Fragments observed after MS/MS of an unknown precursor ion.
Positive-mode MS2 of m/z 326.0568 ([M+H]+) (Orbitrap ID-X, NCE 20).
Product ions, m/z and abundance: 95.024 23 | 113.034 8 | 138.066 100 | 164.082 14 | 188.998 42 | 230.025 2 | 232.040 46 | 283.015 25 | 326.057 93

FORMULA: C13H13Cl2N5O
SMILES: c1nc(N2CCN(C(=O)c3ccn[nH]3)CC2)c(Cl)cc1Cl
